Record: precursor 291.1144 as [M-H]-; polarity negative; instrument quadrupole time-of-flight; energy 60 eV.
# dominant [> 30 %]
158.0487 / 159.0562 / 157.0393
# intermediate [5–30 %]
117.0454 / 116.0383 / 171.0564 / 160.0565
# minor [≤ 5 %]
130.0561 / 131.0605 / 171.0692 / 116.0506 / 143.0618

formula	C18H16N2O2
smiles	O=c1[nH]c(CCc2ccc3c(c2)CCO3)nc2ccccc12
name	2-[2-(2,3-dihydro-1-benzofuran-5-yl)ethyl]-3,4-dihydroquinazolin-4-one
